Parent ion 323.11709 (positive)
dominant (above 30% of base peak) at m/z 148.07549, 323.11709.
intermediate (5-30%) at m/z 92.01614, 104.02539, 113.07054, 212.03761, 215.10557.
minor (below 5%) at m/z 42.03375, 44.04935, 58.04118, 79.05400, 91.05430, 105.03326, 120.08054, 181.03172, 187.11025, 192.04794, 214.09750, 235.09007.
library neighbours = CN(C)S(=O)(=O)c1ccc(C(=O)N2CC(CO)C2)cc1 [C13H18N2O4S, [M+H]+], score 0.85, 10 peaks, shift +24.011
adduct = [M+H]+
candidate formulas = C14H18N4O3S (-0.5 ppm), C8H17F3N4O6 (-0.6 ppm), C14H15F5N2O (-2.0 ppm), C9H21F3N4OS2 (-3.3 ppm); 30 CHNOPSFCl formulas within 5 ppm
formula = C14H18N4O3S
fragments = 214.09750 C12H12N3O+, 212.03761 C9H10NO3S+, 92.01614 C2H6NOS+
instrument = Orbitrap ID-X
collision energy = stepped or merged NCE 20/45/60
